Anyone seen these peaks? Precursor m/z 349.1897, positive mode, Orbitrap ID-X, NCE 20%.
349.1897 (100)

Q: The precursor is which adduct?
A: [M+H]+
Q: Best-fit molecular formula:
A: C17H25ClN6
